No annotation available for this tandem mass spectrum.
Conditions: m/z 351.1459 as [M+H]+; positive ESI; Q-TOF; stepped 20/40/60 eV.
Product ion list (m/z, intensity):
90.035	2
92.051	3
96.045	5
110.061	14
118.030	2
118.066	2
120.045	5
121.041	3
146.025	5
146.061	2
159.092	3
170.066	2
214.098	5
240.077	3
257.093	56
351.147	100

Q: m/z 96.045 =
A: C5H6NO+
Q: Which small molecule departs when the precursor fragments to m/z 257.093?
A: C5H6N2
Q: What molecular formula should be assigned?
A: C19H18N4O3
Q: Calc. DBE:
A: 13
Q: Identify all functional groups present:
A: amide; benzene ring; pyridine
Q: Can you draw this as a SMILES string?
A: Cc1noc(C)c1CC(=O)Nc1cccc(C(=O)Nc2cccnc2)c1
